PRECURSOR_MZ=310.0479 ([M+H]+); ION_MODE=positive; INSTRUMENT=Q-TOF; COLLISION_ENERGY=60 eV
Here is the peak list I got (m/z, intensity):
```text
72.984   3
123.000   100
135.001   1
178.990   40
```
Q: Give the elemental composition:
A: C14H12ClNO5
Q: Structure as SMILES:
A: O=C(O)C1COCCN1C(=O)c1cc2cc(Cl)ccc2o1
